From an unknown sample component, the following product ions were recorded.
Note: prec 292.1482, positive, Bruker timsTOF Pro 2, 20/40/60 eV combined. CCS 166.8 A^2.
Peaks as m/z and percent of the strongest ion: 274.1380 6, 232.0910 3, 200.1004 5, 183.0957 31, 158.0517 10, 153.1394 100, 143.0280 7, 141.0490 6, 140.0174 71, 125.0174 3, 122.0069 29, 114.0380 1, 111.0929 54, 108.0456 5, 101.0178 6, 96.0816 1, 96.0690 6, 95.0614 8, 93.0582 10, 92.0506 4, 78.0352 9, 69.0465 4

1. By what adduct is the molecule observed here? [M+H]+
2. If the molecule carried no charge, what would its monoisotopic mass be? 291.1405
3. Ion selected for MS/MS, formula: C15H22N3OS+
4. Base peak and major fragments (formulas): 183.0957 C9H15N2S+, 153.1394 C9H17N2+, 140.0174 C6H6NOS+, 122.0069 C6H4NS+, 111.0929 C6H11N2+
5. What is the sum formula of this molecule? C15H21N3OS
6. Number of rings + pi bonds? 7
7. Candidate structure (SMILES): CC(C)c1cnc(S(=O)Cc2ccccn2)n1C(C)C
8. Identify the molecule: 2-({[1,5-bis(propan-2-yl)-1H-imidazol-2-yl]sulfinyl}methyl)pyridine
